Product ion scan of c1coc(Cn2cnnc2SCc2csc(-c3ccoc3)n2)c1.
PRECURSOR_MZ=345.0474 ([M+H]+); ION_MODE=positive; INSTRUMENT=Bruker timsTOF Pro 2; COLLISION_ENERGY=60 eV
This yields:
>30% at m/z 81.035.
5-30% at m/z 70.997	94.030	164.017.
